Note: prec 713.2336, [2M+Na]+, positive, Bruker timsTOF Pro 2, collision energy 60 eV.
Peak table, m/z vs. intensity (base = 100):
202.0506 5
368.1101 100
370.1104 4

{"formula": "C16H21F2NO3S"}
